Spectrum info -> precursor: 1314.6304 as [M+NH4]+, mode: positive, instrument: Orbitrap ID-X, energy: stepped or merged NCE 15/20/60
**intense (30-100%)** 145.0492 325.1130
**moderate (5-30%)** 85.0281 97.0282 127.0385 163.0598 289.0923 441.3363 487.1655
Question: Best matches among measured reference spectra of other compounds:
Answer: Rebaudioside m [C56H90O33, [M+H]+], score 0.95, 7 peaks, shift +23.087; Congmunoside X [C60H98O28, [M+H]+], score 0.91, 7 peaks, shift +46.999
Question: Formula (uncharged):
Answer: C60H96O30
Question: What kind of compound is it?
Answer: Prenol lipids / Terpene glycosides
Question: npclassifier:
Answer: Terpenoids; Triterpenoids; Oleanane triterpenoids
Question: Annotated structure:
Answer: C1C=C2C3CC(C)(C)CCC3(C(=O)OC3OC(COC4OC(CO)C(O)C(O)C4OC4OC(CO)C(O)C(O)C4O)C(O)C(OC4OC(CO)C(O)C(O)C4O)C3O)CCC2(C)C2(C)CCC3C(C)(CCC(O)C3(C)C(=O)OC3OC(CO)C(O)C(O)C3O)C12
Question: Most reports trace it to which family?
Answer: Caryophyllaceae
